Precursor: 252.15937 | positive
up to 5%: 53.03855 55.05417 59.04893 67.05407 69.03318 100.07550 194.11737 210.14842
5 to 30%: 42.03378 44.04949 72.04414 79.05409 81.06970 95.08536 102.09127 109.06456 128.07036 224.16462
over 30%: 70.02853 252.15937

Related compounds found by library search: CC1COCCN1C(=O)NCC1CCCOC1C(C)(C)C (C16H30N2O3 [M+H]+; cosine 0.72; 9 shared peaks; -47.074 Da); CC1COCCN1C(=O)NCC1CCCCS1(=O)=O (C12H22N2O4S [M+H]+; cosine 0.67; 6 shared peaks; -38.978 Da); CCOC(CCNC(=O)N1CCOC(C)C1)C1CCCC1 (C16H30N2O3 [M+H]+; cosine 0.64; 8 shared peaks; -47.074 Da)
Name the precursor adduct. [M+H-H2O]+
Possible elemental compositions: C14H23NO4 (-0.2 ppm), C12H25F2NOS (+0.6 ppm), C7H23N7O2S (-2.7 ppm), C8H24N5O3P (+3.6 ppm), C11H24FNO5 (-4.4 ppm); 7 CHNOPSFCl formulas within 5 ppm
Formula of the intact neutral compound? C14H23NO4
Assign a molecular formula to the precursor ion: C14H22NO3+
Fragment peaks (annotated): 224.16462 C13H22NO2+; 128.07036 C6H10NO2+; 109.06456 C7H9O+; 102.09127 C5H12NO+; 81.06970 C6H9+; 72.04414 C3H6NO+; 70.02853 C3H4NO+; 44.04949 C2H6N+
Which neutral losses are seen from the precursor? CO (carbon monoxide) to 224.16462
Identify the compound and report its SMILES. C(=O)(CC1(CC(=O)O)CCCC1)N1CCOCC1C
MS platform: Orbitrap ID-X, MSn scans merged into one pseudo-MS2
Which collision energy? merged NCE 20/40/45/60
